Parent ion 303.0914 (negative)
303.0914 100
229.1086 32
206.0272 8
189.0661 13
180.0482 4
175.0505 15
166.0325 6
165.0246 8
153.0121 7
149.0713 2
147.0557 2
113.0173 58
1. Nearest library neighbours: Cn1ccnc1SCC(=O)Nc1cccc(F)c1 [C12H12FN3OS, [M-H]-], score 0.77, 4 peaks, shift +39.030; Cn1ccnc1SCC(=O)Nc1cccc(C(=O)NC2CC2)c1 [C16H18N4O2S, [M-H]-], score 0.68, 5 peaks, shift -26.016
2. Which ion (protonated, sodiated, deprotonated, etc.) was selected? [M-H]-
3. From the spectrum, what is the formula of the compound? C14H16N4O2S
4. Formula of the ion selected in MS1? C14H15N4O2S-
5. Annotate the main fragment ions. 206.0272 C10H8NO2S-, 189.0661 C10H9N2O2-, 175.0505 C9H7N2O2-, 153.0121 C6H5N2OS-, 113.0173 C4H5N2S-
6. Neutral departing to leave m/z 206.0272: C4H7N3
7. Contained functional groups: amide, thioether, benzene ring, imidazole
8. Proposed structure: CC(=O)Nc1ccc(NC(=O)CSc2nccn2C)cc1
9. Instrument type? Orbitrap ID-X
10. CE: 20% (normalized)
